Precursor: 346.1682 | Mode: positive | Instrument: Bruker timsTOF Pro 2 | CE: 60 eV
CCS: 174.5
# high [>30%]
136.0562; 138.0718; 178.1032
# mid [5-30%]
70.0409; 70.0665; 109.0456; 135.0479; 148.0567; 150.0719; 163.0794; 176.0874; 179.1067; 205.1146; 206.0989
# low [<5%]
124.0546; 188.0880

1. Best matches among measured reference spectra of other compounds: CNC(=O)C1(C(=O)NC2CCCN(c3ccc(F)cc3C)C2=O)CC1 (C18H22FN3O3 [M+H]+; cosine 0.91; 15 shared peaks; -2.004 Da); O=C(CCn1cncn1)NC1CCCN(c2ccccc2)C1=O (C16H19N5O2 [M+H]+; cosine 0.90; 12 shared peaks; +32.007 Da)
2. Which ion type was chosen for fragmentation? [M+H]+
3. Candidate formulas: C16H27NO5S (-0.2 ppm), C9H22ClF2N9O (+1.5 ppm), C17H20FN5O2 (+2.4 ppm), C12H29ClN3O4P (+7.3 ppm); 49 CHNOPSFCl formulas within 10 ppm
4. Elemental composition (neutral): C17H20FN5O2
5. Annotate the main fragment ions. 205.1146 C12H14FN2+, 178.1032 C11H13FN+, 176.0874 C11H11FN+, 138.0718 C8H9FN+, 136.0562 C8H7FN+, 135.0479 C8H6FN+, 109.0456 C7H6F+, 70.0409 C2H4N3+
6. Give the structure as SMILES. Cc1cc(F)ccc1N1CCCC(NC(=O)CCn2cncn2)C1=O
7. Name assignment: N-[1-(4-fluoro-2-methylphenyl)-2-oxopiperidin-3-yl]-3-(1H-1,2,4-triazol-1-yl)propanamide
